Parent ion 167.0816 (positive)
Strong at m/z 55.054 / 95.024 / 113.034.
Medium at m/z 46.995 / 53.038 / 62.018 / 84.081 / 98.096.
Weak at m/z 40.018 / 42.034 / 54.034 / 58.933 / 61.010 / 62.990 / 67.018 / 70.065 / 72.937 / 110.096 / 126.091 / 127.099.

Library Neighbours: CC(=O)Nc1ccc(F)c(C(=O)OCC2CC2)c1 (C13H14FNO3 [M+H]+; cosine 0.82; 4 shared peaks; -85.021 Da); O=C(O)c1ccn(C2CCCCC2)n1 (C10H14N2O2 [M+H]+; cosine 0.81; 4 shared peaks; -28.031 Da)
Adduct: [M+H]+
Formula: C8H10N2O2
Name: 1-(cyclopropylmethyl)-1H-pyrazole-5-carboxylic acid
Smiles: O=C(O)c1ccnn1CC1CC1
Instrument: Orbitrap ID-X
Collision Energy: 60% (normalized)
